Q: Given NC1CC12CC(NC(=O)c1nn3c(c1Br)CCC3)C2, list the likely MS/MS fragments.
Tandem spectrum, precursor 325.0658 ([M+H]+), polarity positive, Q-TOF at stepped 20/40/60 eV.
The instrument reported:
n	MZ	norm. int. (%)	ion
1	78.0470	4	C6H6+
2	96.0815	10	C6H10N+
3	156.9292	3
4	212.9666	100	C7H6BrN2O+
5	270.0237	10	C10H13BrN3O+
6	296.0390	12	C12H15BrN3O+
7	325.0661	7	C13H18BrN4O+
Collision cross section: 168.2
